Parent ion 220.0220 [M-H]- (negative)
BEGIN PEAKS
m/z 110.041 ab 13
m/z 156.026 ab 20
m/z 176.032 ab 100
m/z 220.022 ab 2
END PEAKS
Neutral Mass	221.0300
Candidate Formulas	C6H11N3O2S2 (0.0 ppm), C11H5F2NO2 (+2.0 ppm), C5H11Cl2F2N3 (-2.4 ppm), C14H7NS (-2.9 ppm), C8H6F3NO3 (-3.2 ppm)
Formula	C8H6F3NO3
Neutral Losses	CO2 (carbon dioxide) to 176.032
Smiles	O=C(O)Cn1cc(C(F)(F)F)ccc1=O
Instrument	Orbitrap ID-X
Collision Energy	15% (normalized)
